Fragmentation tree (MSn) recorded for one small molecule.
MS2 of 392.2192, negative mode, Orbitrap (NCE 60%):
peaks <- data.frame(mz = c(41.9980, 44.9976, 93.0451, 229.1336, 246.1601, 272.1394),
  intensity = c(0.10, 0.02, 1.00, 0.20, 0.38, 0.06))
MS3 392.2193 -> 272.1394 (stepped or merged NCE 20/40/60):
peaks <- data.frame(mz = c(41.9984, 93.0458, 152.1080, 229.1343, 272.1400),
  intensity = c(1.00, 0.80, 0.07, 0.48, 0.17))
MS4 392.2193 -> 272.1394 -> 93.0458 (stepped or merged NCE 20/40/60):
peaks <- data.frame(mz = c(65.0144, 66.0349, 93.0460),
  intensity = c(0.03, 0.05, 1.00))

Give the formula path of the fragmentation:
C20H30N3O5- -(C5H12O3)-> C15H18N3O2- -(C10H13NO2)-> C5H5N2-
1. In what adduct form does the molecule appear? [M+HCOO]-
2. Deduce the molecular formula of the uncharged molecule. C19H29N3O3
3. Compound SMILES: CC(NC(=O)OC(C)(C)C)C1CCC(C(=O)Nc2ccncc2)CC1
